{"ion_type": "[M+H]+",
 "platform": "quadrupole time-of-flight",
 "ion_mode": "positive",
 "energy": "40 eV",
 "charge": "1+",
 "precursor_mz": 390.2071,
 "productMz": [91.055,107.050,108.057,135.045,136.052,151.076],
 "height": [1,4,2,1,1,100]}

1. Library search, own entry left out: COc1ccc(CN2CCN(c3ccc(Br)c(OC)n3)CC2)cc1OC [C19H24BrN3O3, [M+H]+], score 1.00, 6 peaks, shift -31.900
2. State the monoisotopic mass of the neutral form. 389.1991
3. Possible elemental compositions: C25H27NO3 (+1.9 ppm), C20H25F2N5O (-7.4 ppm), C14H33Cl2N5O3 (+9.7 ppm); 68 CHNOPSFCl formulas within 10 ppm
4. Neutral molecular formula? C25H27NO3
5. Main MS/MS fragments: 151.076 C9H11O2+; 107.050 C7H7O+
6. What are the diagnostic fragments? 107.050 = hydroxybenzyl
7. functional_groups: amide; methoxy; benzene ring
8. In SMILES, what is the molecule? COc1ccc(CN(C)C(=O)CC(c2ccccc2)c2ccccc2)cc1OC
9. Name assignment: N-[(3,4-dimethoxyphenyl)methyl]-N-methyl-3,3-diphenylpropanamide
